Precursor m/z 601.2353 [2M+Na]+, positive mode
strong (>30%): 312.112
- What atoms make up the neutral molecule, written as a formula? C15H16FN3O2
- What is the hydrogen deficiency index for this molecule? 9
- MS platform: Bruker timsTOF Pro 2
- Which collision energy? 20 eV
- CCS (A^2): 234.6
